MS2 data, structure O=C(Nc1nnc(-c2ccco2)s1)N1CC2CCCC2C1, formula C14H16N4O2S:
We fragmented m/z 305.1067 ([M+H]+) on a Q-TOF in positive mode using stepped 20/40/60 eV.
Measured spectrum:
ProductMz,I(rel),ion
305.1071,92,C14H17N4O2S+
194.0030,100,C7H4N3O2S+
166.0081,11,C6H4N3OS+
138.0925,28,C8H12NO+
112.1129,23,C7H14N+
98.0066,4,
95.0864,36,C7H11+
94.0295,2,C5H4NO+
93.0707,6,C7H9+
81.0707,2,C6H9+
